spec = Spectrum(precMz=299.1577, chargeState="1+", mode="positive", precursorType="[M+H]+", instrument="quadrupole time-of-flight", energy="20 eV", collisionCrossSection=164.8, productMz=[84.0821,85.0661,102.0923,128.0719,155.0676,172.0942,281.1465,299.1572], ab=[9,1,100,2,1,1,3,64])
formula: C15H20F2N2O2
smiles: CC(CNC(=O)N1CCCC1CO)c1ccc(F)c(F)c1
